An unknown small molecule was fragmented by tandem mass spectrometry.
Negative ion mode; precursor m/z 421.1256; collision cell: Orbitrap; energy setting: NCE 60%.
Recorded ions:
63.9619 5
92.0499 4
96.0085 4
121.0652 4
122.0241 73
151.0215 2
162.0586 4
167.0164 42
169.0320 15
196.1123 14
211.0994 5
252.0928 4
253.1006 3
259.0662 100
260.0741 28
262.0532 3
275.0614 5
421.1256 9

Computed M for [M-H]-: 421.1256 + 1.0073 = 422.1329
Of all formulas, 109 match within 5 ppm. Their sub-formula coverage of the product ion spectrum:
C12H22N8O7S -0.8 ppm, 94%
C14H27N6O3PS2 +1.2 ppm, 100%
C20H26N2O4S2 -1.2 ppm, 100%
Equal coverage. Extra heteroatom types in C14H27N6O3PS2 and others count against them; C20H26N2O4S2 stands (-1.2 ppm, RDBE 9).
The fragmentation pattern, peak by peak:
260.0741 C14H14NO2S-, loss of C6H11NO2S
259.0662 C14H13NO2S-, loss of C6H12NO2S
253.1006 C12H17N2O2S-, loss of C8H8O2S
252.0928 C12H16N2O2S-, loss of C8H9O2S
169.0320 C8H9O2S-, loss of C12H16N2O2S
167.0164 C8H7O2S-, loss of C12H18N2O2S
162.0586 C6H12NO2S-, loss of C14H13NO2S
92.0499 C6H6N-, loss of C14H19NO4S2
63.9619 O2S-, loss of C20H25N2O2S
Observed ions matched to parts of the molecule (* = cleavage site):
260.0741 *c1ccc(NS(=O)(=O)c2cc(C)ccc2C)cc1
259.0662 *c1ccc(NS(=O)(=O)c2cc(C)ccc2C)cc1
253.1006 *Nc1ccc(S(=O)(=O)NC2CCCCC2)cc1
252.0928 *Nc1ccc(S(=O)(=O)NC2CCCCC2)cc1
With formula C20H26N2O4S2, the structure that explains the spectrum is c1(C)ccc(C)c(S(=O)(=O)Nc2ccc(S(=O)(=O)NC3CCCCC3)cc2)c1.
